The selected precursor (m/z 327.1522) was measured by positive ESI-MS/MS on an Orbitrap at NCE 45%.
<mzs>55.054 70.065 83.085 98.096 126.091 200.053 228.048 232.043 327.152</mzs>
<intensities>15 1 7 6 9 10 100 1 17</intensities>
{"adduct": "[M+H]+", "formula": "C19H22N2OS", "name": "1-[4-(2-CYCLOPROPYL-1,3-THIAZOL-4-YL)BENZOYL]AZEPANE", "smiles": "O=C(c1ccc(-c2csc(C3CC3)n2)cc1)N1CCCCCC1"}
